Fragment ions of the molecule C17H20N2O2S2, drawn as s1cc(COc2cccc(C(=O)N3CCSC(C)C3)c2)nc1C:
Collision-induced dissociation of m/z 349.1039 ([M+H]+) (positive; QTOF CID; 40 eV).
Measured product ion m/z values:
70.9959: 10, 112.0225: 100, 121.0295: 8, 135.0274: 11, 147.0452: 9,
163.0225: 27, 176.0540: 27, 191.0167: 8, 203.0412: 4, 204.0488: 35,
215.0408: 4, 232.0438: 66
